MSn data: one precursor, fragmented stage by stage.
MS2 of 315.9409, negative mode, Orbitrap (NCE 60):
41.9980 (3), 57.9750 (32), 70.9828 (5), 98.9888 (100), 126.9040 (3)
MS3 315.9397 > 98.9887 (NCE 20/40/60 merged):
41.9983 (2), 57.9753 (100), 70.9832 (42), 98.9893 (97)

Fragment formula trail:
C9H7IN3S- -(C7H6I)-> C2HN3S-
ADDUCT: [M-H]-
FORMULA: C9H8IN3S
NAME: 3-[(4-iodobenzyl)thio]-4H-1,2,4-triazole
SMILES: n1cn[nH]c1SCc1ccc(I)cc1
